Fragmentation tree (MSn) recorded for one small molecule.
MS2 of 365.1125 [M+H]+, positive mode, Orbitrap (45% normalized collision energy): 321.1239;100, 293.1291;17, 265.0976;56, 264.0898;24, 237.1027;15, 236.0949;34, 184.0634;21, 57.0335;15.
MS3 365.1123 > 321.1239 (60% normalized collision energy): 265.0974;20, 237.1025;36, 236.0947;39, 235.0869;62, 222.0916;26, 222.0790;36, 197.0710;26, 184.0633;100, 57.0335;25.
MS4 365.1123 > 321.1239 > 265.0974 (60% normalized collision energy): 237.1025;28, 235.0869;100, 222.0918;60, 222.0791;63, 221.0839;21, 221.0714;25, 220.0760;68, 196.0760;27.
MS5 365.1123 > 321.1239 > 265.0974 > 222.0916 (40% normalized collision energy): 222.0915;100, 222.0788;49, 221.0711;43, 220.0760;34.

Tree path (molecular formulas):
C20H17N2O5+ -(CO2)-> C19H17N2O3+ -(C3H4O)-> C16H13N2O2+ -(CHNO)-> C15H12NO+
Question: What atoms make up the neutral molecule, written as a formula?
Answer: C20H16N2O5
Question: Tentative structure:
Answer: c1ccc2nc3c(cc2c1O)Cn1c-3cc2c(c1=O)COC(=O)C2(O)CC
Question: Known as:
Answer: 10-Hydroxycamptothecin
